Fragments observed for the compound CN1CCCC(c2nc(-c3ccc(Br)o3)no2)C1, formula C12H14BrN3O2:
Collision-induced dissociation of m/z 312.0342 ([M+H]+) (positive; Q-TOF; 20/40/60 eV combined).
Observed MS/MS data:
strong (>30%): 153.103 312.035 [C12H15BrN3O2+]
medium (5-30%): 70.066 [C4H8N+] 84.082 [C5H10N+] 98.097 [C6H12N+] 126.092
weak (<5%): 112.077
CCS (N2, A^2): 172.7
